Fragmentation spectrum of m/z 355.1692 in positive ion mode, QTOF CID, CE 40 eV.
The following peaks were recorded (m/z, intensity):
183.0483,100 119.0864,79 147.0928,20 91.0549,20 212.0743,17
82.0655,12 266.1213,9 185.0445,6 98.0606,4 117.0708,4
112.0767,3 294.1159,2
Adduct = [M+H]+
Formula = C17H26N2O4S
Groups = amide; alcohol; sulfonamide; benzene ring; piperidine
Smiles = CC(C)c1ccc(S(=O)(=O)N2CCC(C(=O)NCCO)CC2)cc1
